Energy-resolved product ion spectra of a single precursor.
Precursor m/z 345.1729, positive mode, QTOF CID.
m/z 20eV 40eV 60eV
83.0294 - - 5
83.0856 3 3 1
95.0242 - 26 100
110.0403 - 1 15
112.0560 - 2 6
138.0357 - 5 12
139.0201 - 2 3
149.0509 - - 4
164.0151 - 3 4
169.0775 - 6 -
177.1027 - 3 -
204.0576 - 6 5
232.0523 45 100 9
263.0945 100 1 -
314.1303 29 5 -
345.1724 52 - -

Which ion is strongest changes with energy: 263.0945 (C12H12FN4O2+) at the low end, 95.0242 (C4H3N2O+) at the high end.
1. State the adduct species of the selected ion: [M+H]+
2. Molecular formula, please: C18H21FN4O2
3. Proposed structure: CNC(=O)c1cc(NC(=O)c2cnn(C3CCCCC3)c2)ccc1F
4. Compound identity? 1-cyclohexyl-N-[4-fluoro-3-(methylcarbamoyl)phenyl]-1H-pyrazole-4-carboxamide
